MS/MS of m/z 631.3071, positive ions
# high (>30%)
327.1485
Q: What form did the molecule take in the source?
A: [2M+Na]+
Q: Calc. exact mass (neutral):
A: 304.1587
Q: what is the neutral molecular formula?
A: C17H21FN2O2
Q: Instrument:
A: Bruker timsTOF Pro 2
Q: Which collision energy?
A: 20 eV
Q: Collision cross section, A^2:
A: 241.8
